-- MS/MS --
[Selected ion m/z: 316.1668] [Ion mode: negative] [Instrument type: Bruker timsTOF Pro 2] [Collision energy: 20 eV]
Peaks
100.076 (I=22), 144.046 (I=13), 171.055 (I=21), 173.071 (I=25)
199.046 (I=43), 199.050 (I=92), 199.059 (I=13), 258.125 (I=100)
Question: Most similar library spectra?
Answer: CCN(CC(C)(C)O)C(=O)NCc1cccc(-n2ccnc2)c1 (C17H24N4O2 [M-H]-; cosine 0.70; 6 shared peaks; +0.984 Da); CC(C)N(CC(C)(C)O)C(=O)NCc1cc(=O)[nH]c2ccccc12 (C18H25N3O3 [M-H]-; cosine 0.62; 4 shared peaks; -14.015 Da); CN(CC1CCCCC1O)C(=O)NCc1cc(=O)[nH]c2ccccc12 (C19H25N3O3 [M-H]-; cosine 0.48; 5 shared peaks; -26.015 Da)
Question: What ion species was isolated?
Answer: [M-H]-
Question: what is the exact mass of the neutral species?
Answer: 317.1739
Question: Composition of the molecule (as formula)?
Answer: C17H23N3O3
Question: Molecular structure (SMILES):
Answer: CCN(CC(C)(C)O)C(=O)NCc1coc(-c2ccccc2)n1
